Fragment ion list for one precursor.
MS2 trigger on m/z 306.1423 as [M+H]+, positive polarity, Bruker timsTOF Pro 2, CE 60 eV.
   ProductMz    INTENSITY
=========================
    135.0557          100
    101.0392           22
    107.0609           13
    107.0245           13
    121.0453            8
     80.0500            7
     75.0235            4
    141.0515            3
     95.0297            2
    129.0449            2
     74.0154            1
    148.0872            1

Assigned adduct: [M+H]+. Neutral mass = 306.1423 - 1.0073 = 305.1350 Da.
Mass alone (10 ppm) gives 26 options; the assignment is C16H17F2N3O, error +3.5 ppm, RDBE 9.
Explaining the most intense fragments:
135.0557 C7H7N2O+, loss of C9H11F2N
121.0453 C8H6F+, loss of C8H12FN3O
107.0609 C6H7N2+, loss of C10H11F2NO
107.0245 C5H3N2O+, loss of C11H15F2N
Solution: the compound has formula C16H17F2N3O and SMILES c1(F)ccc(F)c(C(C)N(C)C(=O)c2cn3c(n2)CCC3)c1.
